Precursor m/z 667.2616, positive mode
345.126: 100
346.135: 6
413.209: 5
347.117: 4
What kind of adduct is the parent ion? [2M+Na]+
Deduce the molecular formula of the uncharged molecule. C16H22N2O3S
Instrument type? Bruker timsTOF Pro 2
Energy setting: 40 eV
Collision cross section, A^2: 244.9
